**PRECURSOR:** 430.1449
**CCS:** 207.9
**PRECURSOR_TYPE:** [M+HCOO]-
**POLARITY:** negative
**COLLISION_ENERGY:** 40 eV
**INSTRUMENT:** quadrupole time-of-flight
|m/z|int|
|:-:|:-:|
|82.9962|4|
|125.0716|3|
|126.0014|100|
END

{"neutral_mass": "385.1460", "candidate_formulas": "C11H23F4N3O7 (-1.3 ppm), C20H23N3O3S (+1.8 ppm), C18H25F2N3S2 (+2.3 ppm); 104 CHNOPSFCl formulas within 10 ppm", "formula": "C20H23N3O3S", "rdbe": "11", "smiles": "NC(=O)c1csc(C(=O)NC2CCN(C(=O)CCc3ccccc3)CC2)c1"}
